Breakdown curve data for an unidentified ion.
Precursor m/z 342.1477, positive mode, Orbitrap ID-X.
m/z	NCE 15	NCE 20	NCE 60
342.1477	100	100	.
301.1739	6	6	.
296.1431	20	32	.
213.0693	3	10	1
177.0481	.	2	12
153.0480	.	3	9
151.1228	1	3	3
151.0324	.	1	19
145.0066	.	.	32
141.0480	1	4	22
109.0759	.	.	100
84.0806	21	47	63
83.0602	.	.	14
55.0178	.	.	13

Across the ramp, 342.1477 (C15H24N3O4S+) is the base peak at the low end and 109.0759 (C6H9N2+) at the high end.
- Precursor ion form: [M+H]+
- Assign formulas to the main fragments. 296.1431 C14H22N3O2S+; 213.0693 C9H13N2O2S+; 151.0324 C7H7N2S+; 145.0066 C4H5N2O2S+; 141.0480 C6H9N2S+; 109.0759 C6H9N2+; 84.0806 C5H10N+; 83.0602 C4H7N2+
- Which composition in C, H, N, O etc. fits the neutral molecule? C15H23N3O4S
- What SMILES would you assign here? Cn1cc(S(=O)(=O)N2CCCCC2C(=O)O)c(C2CCCC2)n1
